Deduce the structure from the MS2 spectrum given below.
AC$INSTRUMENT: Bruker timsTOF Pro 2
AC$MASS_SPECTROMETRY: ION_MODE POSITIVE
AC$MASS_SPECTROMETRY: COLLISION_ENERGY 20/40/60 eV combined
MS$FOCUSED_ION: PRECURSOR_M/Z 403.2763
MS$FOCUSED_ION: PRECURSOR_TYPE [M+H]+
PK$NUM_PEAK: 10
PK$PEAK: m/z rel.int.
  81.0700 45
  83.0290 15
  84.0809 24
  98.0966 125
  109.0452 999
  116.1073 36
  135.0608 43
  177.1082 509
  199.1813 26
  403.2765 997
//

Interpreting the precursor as [M+H]+ gives M = 403.2763 - 1.0073, i.e. 402.2690 Da.
Of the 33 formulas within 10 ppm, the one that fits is C24H35FN2O2 (+1.9 ppm, RDBE 8).
Fragment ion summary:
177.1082 C12H14F+, loss of C12H22N2O2
135.0608 C9H8F+, loss of C15H28N2O2
116.1073 C6H14NO+, loss of C18H22FNO
109.0452 C7H6F+, loss of C17H30N2O2; fluorobenzyl
98.0966 C6H12N+, loss of C18H24FNO2
81.0700 C6H9+, loss of C18H27FN2O2
With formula C24H35FN2O2, the structure that explains the spectrum is O=C(N1CCC(OCCN2CCCC2)CC1)C1(c2ccc(F)cc2)CCCCC1.
